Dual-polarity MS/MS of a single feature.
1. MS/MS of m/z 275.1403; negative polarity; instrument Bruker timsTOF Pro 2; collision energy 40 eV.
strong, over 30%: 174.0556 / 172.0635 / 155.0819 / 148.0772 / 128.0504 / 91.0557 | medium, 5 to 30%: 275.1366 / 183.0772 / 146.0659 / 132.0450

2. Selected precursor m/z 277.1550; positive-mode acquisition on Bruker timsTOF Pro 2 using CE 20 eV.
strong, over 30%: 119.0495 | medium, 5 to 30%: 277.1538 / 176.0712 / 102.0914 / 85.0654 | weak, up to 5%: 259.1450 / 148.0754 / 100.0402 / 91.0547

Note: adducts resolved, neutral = 276.1476 from 275.1403 as [M-H]-, 276.1477 from 277.1550 as [M+H]+.
formula: C15H20N2O3
fragments: from the [M-H]- precursor, 174.0556 C10H8NO2-; 172.0635 C10H8N2O-; 148.0772 C9H10NO-; 128.0504 C9H6N-; 91.0557 C7H7-
smiles: Cc1ccccc1C(=O)NCC(=O)NC1CCCOC1
